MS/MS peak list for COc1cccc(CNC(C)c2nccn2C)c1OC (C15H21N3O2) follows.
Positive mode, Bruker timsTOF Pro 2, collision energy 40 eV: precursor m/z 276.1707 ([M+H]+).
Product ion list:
151.0760 13
136.0525 100
135.0447 13
121.0655 2
109.0766 97
91.0549 13
83.0613 26
81.0458 4
CCS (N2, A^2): 158.2
